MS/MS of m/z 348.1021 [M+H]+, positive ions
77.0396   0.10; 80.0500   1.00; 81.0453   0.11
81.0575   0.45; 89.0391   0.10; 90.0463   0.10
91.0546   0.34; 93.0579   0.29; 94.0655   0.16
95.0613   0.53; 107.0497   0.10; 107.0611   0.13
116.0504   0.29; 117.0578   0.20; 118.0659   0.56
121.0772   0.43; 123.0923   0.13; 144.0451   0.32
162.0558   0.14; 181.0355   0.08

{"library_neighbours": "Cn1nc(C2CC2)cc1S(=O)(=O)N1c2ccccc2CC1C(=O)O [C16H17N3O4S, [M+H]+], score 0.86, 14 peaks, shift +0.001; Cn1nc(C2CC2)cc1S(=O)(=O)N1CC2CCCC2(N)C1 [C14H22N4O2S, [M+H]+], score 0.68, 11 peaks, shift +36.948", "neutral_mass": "347.0940", "formula": "C16H17N3O4S", "fragments": "144.0451 C9H6NO+; 121.0772 C7H9N2+; 118.0659 C8H8N+; 95.0613 C5H7N2+; 91.0546 C7H7+", "diagnostic_ions": "91.0546 = benzyl/tropylium", "smiles": "Cn1nc(C2CC2)cc1S(=O)(=O)N1CCc2ccc(C(=O)O)cc21", "instrument": "Bruker timsTOF Pro 2", "collision_energy": "60 eV", "ccs": "178.1"}
